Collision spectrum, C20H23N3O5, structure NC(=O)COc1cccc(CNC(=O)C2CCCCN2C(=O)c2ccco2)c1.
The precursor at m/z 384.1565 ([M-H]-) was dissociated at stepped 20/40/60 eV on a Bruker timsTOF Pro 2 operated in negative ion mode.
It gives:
large (above 30% of base peak):
153.068, 258.126, 316.131
medium (5-30%):
259.110, 384.156
small (below 5%):
152.070
Collision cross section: 188.7
